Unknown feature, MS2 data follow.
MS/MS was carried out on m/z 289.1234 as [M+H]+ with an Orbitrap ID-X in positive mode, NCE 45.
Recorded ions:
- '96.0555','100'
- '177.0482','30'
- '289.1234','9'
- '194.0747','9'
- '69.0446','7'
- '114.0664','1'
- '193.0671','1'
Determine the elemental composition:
C13H16N6S
Structure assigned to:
6-ethyl-2-methyl-N-[(2-methyl-2H-1,2,3-triazol-4-yl)methyl]thieno[2,3-d]pyrimidin-4-amine
Structural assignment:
c1(CNc2nc(C)nc3sc(CC)cc23)cnn(C)n1
